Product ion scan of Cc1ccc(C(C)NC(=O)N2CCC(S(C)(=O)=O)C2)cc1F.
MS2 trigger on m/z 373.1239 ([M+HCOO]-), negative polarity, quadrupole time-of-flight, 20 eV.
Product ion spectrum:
# abundant
327.1185 [C15H20FN2O3S-] 78.9861 [CH3O2S-]
# less abundant
195.0938 [C10H12FN2O-]
Ion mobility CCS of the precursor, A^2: 188.5
